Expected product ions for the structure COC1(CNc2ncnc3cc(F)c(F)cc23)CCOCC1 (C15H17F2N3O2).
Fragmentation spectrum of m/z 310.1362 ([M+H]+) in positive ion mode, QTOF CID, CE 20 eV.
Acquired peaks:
97.066 / 5% "C6H9O+"
182.053 / 3% "C8H6F2N3+"
278.111 / 100% "C14H14F2N3O+"
310.136 / 19% "C15H18F2N3O2+"
CCS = 171.0
